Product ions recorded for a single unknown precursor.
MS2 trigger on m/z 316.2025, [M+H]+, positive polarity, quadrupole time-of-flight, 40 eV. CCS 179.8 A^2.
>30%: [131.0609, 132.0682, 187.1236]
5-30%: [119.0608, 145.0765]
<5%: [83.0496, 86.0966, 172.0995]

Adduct [M+H]+ -> M = 316.2025 - 1.0073 = 315.1952 Da
My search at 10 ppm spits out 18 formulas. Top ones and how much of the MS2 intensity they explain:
C9H27FN7O2P +1.4 ppm, 43%
C18H25N3O2 +1.7 ppm, 100%
C8H23F2N9O2 +3.0 ppm, 43%
C11H22FN9O +6.6 ppm, 62%
Since C18H25N3O2 explains more fragment intensity than any rival, it was chosen (+1.7 ppm, RDBE 8).
Assign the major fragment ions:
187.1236 C12H15N2+, loss of C6H11NO2
172.0995 C11H12N2+, loss of C7H14NO2
145.0765 C9H9N2+, loss of C9H17NO2
132.0682 C8H8N2+, loss of C10H18NO2
131.0609 C8H7N2+, loss of C10H19NO2
119.0608 C7H7N2+, loss of C11H19NO2
ID: CC(C)CC(NC(=O)C1COC(C)C1)c1nc2ccccc2[nH]1  FORMULA: C18H25N3O2
